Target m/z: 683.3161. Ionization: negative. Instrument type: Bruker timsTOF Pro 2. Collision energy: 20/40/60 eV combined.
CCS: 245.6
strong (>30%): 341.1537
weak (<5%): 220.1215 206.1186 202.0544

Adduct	[2M-H]-
Formula	C16H26N2O4S
Smiles	CC1CCCCC1NC(=O)c1ccc(S(=O)(=O)NC(C)(C)C)o1
